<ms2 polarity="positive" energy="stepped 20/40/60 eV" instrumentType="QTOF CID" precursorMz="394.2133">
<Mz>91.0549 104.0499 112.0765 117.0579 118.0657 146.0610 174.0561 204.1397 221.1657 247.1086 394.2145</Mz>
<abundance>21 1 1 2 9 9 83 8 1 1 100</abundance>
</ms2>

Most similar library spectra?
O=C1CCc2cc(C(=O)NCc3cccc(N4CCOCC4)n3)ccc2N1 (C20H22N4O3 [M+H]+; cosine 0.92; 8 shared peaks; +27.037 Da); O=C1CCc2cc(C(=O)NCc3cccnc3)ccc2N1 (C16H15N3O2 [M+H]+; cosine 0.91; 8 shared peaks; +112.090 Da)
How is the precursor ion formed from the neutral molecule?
[M+H]+
Which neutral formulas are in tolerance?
C23H27N3O3 (+2.0 ppm), C21H32NO4P (-2.2 ppm), C14H30F3N3O6 (-6.7 ppm); 61 CHNOPSFCl formulas within 10 ppm
What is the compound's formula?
C23H27N3O3
Give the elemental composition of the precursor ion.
C23H28N3O3+
Identify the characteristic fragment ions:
91.0549 = benzyl/tropylium
Give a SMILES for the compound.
O=C1CCc2cc(C(=O)NCC3CN(Cc4ccccc4)CCCO3)ccc2N1
Can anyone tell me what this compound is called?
N-[(4-benzyl-1,4-oxazepan-2-yl)methyl]-2-oxo-1,2,3,4-tetrahydroquinoline-6-carboxamide
